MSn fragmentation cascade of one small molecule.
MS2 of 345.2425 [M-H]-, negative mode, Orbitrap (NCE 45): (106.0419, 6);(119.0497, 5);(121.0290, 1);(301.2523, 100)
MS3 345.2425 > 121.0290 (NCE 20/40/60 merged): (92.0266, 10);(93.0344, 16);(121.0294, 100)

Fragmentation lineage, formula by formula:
C22H33O3- -(C15H28O)-> C7H5O2-
Identify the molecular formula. C22H34O3. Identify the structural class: Benzoic acids and derivatives. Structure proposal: CCCCCCC=CCCCCCCCc1cccc(O)c1C(=O)O. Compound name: Ginkgolic acid. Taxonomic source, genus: Ginkgo.
